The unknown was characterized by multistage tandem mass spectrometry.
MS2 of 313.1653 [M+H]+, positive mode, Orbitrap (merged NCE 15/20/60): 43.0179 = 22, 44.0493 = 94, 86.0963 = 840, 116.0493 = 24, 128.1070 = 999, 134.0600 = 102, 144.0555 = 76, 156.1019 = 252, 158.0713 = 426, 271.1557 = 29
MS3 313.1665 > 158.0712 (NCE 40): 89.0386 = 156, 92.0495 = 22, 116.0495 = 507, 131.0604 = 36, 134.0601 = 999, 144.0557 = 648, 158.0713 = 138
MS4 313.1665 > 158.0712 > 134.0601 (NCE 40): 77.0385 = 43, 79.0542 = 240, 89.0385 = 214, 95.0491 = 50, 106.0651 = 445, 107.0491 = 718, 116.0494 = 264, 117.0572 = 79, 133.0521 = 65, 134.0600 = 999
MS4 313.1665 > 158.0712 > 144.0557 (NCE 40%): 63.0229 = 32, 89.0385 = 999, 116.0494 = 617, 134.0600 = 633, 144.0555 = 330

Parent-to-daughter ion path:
C17H21N4O2+ -(C8H13NO2)-> C9H8N3+ -(CH2)-> C8H6N3+
formula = C17H20N4O2
smiles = c12ccc(-c3noc(C(CC(C)C)NC(C)=O)n3)cc1cc[nH]2
